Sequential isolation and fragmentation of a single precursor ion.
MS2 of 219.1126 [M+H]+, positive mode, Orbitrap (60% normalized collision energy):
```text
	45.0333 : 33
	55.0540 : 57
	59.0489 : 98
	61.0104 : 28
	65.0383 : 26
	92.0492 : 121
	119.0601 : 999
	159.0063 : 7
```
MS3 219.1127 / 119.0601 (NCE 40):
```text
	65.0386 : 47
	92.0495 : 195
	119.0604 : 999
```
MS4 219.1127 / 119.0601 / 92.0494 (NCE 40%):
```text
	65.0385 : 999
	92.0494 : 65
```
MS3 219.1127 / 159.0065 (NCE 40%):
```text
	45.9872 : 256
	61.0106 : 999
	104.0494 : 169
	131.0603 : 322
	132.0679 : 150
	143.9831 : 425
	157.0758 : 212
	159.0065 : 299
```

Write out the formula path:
C12H15N2O2+, minus C5H8O2 gives C7H7N2+, minus CHN gives C6H6N+
1. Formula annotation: C12H14N2O2
2. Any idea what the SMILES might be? CC(C)C(C(=O)O)n1cnc2ccccc21
